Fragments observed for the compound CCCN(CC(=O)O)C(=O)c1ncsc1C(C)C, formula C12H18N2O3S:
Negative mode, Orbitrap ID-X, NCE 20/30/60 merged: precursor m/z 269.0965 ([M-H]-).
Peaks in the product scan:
Intense, 30-100%:
57.975, 99.027, 111.014, 152.017, 225.106, 269.096
Moderate, 5-30%:
83.991, 124.022, 126.038, 183.059, 191.118, 210.083
